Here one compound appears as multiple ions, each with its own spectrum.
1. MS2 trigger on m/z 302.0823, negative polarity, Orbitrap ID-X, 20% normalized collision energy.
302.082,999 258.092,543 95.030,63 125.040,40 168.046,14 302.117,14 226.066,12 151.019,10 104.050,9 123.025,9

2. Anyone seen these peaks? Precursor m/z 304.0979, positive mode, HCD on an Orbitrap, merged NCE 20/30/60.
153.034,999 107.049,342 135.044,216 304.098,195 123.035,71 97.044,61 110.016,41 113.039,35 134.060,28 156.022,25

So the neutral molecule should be 303.0896 from 302.0823 as [M-H]-, 303.0906 from 304.0979 as [M+H]+.
Top-ranked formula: C16H14FNO4
Which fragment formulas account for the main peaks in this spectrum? from the [M-H]- precursor, 258.092 C15H13FNO2-; 95.030 C6H4F-
What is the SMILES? COc1ccc(F)cc1C(=O)NCc1ccc(C(=O)O)cc1
